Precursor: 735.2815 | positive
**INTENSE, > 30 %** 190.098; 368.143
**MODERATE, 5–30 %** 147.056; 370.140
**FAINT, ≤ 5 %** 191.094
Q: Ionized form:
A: [2M+H]+
Q: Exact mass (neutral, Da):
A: 367.1354
Q: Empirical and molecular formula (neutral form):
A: C20H21N3O2S
Q: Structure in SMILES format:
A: C(SCCc1ccccc1)C(=O)N(C)Cc1nc2ccccc2c(=O)[nH]1
Q: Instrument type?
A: Bruker timsTOF Pro 2
Q: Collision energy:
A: stepped 20/40/60 eV
